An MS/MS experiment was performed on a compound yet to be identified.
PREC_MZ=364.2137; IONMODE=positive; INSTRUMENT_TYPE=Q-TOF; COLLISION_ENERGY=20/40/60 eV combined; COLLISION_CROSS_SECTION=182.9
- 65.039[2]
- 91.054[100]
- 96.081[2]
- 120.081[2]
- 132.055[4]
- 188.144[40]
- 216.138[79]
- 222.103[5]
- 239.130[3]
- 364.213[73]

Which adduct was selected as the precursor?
[M+H]+
Neutral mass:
363.2059
Can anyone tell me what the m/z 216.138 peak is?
C14H18NO+
What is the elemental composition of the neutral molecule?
C21H25N5O
Compound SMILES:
CC1(C(=O)NCc2nc3cccnc3[nH]2)CCN(Cc2ccccc2)CC1
